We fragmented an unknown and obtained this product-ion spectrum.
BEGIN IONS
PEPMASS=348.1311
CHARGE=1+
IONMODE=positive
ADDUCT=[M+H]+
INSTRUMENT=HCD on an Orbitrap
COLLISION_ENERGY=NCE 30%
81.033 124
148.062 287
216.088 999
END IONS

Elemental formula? C15H17N5O5
Enter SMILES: OCC1OC(n2cnc3c(NCc4ccco4)ncnc32)C(O)C1O
Identity: Kinetin riboside
